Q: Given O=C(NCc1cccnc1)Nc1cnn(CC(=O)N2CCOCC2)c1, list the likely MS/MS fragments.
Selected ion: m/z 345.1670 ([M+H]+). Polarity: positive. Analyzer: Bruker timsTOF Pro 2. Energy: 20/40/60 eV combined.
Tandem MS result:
strong (>30%): 345.168 [C16H21N6O3+]
medium (5-30%): 92.050 [C6H6N+] 93.057 [C6H7N+] 100.076 [C5H10NO+] 109.077 [C6H9N2+] 122.035 [C5H4N3O+] 135.056 [C7H7N2O+] 237.099 [C10H13N4O3+]
Ion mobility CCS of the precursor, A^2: 180.9
